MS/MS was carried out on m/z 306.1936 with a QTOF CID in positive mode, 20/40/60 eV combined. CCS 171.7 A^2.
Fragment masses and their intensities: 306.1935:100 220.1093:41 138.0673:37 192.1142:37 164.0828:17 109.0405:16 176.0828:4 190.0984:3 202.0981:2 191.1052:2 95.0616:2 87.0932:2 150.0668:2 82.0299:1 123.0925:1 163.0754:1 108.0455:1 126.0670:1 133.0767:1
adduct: [M+H]+
neutral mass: 305.1852
formula: C15H23N5O2
groups: amide; methoxy; primary amine; aniline nitrogen; piperidine; pyrrolidine; pyrimidine
smiles: COc1ccnc(N2CCC(C(=O)N3CCC(N)C3)CC2)n1
